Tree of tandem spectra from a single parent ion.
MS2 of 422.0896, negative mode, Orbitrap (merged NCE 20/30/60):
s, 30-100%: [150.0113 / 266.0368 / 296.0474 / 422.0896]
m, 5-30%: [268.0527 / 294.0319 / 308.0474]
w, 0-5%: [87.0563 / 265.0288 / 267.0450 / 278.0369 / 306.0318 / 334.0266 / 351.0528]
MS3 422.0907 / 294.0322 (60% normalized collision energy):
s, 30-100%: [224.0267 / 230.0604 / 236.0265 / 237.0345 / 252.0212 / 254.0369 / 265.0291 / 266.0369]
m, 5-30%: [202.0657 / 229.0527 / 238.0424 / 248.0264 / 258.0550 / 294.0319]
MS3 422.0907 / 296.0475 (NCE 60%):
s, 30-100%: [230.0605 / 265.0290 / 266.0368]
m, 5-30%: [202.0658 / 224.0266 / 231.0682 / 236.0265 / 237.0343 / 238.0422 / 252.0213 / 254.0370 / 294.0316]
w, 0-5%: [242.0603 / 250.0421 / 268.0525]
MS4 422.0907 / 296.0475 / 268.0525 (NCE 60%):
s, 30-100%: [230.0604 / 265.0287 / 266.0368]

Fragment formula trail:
C22H17ClN3O4-, minus C5H8N2O2 gives C17H9ClNO2-
C22H17ClN3O4-, minus C5H6N2O2 gives C17H11ClNO2-, minus CO gives C16H11ClNO-
Which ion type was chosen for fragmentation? [M-H]-. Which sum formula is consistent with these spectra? C22H18ClN3O4. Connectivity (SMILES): O1COc2cc3c(cc21)CC1C(=O)N(C)CC(=O)N1C3c1c[nH]c2ccc(Cl)cc12.
